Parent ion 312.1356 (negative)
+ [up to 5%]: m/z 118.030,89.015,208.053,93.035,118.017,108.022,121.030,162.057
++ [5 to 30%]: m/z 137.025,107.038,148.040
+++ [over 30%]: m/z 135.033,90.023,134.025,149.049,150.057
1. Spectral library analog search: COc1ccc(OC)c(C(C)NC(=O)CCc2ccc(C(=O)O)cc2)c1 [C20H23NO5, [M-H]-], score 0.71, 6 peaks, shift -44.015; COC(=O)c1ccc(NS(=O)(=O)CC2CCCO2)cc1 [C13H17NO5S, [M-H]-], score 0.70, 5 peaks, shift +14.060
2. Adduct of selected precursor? [M-H]-
3. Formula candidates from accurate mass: C17H19N3O3 (+0.8 ppm), C11H21F2N3O5 (-6.5 ppm), C9H20FN5O6 (+9.9 ppm); 36 CHNOPSFCl formulas within 10 ppm
4. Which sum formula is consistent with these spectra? C17H19N3O3
5. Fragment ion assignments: 118.030 C7H4NO-, 107.038 C6H5NO-, 93.035 C6H5O-, 90.023 C5H2N2-, 89.015 C5HN2-
6. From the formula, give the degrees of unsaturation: 10
7. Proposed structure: CCOc1ccc(CN(C)C(=O)c2cc(C#N)c[nH]2)cc1OC
8. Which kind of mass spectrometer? Bruker timsTOF Pro 2
9. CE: 60 eV
10. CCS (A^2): 179.2
